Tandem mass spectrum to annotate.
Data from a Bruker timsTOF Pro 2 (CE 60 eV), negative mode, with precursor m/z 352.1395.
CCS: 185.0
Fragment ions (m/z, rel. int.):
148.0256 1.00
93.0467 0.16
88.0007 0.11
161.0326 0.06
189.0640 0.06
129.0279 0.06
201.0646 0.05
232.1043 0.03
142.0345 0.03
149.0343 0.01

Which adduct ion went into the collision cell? [M-H]-
Identify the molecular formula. C16H18F3N5O
Output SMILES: CN(CC1CCc2nc(C(F)(F)F)cn2C1)C(=O)Nc1ccncc1
What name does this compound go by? 3-methyl-1-(pyridin-4-yl)-3-{[2-(trifluoromethyl)-5H,6H,7H,8H-imidazo[1,2-a]pyridin-6-yl]methyl}urea
